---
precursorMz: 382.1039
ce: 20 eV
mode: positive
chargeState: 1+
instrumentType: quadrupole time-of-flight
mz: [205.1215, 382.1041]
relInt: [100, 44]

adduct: [M+H]+
candidate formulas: C17H17F2N3O3S (+2.0 ppm), C9H13F6N7O3 (-4.7 ppm), C15H11N9O4 (+8.5 ppm); 149 CHNOPSFCl formulas within 10 ppm
formula: C17H17F2N3O3S
smiles: NC(=O)c1ccc(N2CCCC2)c(NS(=O)(=O)c2ccc(F)cc2F)c1
name: 3-(2,4-difluorobenzenesulfonamido)-4-(pyrrolidin-1-yl)benzamide
